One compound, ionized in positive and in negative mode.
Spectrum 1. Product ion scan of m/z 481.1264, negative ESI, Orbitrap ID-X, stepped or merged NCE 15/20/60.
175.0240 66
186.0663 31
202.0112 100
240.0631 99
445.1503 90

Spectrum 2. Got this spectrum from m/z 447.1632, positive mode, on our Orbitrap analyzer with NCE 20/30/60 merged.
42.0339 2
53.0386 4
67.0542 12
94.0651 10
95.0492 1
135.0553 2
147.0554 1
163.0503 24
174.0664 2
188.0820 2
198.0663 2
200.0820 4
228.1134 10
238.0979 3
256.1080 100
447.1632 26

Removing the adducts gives 446.1570 from 481.1264 as [M+Cl]-; 446.1559 from 447.1632 as [M+H]+.
Molecular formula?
C22H21F3N4O3
For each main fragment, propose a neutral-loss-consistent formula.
from the [M+H]+ precursor, 256.1080 C14H14N3O2+, 228.1134 C13H14N3O+, 94.0651 C6H8N+, 67.0542 C5H7+, 53.0386 C4H5+
Assigned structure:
COc1ccc(C(F)(F)F)cc1NC(=O)C1CCCN(c2ccc(-c3ccco3)nn2)C1
